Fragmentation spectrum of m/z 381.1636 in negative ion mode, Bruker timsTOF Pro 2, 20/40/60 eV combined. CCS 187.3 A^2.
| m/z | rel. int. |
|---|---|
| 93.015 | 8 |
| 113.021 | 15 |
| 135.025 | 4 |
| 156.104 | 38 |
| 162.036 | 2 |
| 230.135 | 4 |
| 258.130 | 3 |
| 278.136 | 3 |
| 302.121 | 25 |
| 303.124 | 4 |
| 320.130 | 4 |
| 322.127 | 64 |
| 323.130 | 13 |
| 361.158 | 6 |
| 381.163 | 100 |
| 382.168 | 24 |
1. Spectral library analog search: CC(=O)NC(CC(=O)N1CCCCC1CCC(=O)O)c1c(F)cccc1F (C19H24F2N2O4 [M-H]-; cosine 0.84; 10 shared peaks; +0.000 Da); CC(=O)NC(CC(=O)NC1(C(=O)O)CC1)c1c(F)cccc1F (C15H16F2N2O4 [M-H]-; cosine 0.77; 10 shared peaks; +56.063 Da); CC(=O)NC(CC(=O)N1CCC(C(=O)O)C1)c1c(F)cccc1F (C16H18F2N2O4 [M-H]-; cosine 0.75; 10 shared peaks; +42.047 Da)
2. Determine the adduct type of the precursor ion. [M-H]-
3. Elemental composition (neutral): C19H24F2N2O4
4. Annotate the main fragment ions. 361.158 C19H22FN2O4-, 322.127 C17H18F2NO3-, 156.104 C8H14NO2-, 113.021 C6H3F2-, 93.015 C6H2F-
5. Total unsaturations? 8
6. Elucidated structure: N(C(C)=O)C(CC(=O)N1CCCC(CCC(=O)O)C1)c1c(F)cccc1F
